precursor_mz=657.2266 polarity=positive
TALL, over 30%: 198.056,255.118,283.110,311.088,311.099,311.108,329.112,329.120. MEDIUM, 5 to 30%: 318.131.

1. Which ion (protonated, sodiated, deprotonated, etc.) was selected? [2M+H]+
2. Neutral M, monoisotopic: 328.1093
3. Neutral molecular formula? C14H20N2O5S
4. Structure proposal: O=S(=O)(NCC)c1ccc(CNC(=O)C(C)(C)C(=O)O)cc1
5. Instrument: Bruker timsTOF Pro 2
6. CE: 40 eV
7. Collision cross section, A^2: 230.7
